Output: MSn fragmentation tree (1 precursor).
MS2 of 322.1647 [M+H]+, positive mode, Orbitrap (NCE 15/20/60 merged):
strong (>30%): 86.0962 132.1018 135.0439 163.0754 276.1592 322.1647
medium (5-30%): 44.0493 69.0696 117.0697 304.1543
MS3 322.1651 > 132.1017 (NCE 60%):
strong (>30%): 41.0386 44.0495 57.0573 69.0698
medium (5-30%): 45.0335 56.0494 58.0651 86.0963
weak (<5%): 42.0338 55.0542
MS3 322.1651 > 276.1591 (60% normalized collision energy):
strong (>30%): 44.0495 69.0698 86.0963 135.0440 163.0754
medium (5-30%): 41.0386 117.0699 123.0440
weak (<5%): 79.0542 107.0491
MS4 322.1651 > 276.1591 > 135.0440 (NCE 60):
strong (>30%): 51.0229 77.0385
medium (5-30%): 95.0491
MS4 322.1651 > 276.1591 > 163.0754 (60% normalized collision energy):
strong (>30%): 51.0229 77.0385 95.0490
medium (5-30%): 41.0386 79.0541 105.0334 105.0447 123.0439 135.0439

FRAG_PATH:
C17H24NO5+ -(C11H10O3)-> C6H14NO2+
C17H24NO5+ -(CH2O2)-> C16H22NO3+ -(C8H15NO)-> C8H7O2+
C17H24NO5+ -(CH2O2)-> C16H22NO3+ -(C6H11NO)-> C10H11O2+
Write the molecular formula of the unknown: C17H23NO5. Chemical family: Carboxylic acids and derivatives. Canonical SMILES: CCC(C)C(NC(=O)Cc1ccc2c(c1)OCCCO2)C(=O)O.
